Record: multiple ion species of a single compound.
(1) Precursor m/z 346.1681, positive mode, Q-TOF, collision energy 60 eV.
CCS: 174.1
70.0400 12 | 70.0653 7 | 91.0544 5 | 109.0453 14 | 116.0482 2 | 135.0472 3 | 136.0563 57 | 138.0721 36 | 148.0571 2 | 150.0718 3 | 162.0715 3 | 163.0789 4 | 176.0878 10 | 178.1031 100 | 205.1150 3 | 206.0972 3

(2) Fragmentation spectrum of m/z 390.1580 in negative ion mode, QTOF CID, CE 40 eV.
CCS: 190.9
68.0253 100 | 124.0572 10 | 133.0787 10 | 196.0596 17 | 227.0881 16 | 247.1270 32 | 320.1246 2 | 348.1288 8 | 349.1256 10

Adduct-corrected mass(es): 345.1608 from 346.1681 as [M+H]+; 345.1598 from 390.1580 as [M+HCOO]-.
FORMULA	C17H20FN5O2
FRAGMENTS	from the [M+HCOO]- precursor, 247.1270 C14H16FN2O-, 124.0572 C7H7FN-, 68.0253 C2H2N3-
SMILES	n1cnn(CCC(=O)NC2CCCN(c3cc(C)ccc3F)C2=O)c1
